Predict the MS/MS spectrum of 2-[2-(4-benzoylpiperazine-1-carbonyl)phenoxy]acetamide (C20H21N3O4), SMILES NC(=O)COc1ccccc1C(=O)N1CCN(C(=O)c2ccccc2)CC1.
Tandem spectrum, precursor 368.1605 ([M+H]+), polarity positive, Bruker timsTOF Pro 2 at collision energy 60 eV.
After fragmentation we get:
major [above 30% of base peak]: 121.029 | moderate [5-30%]: 105.034	93.034	77.039 | minor [below 5%]: 65.039
